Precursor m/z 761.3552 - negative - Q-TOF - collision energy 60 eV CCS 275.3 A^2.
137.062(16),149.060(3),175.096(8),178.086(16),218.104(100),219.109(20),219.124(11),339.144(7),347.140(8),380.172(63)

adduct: [2M-H]-
formula: C20H23N5O3
fragments: 380.172 C20H22N5O3-; 149.060 C9H9O2-; 137.062 C8H9O2-
smiles: COc1ccc2c(c1)OCC(NC(=O)c1cc(-c3c(C)nn(C)c3C)n[nH]1)C2
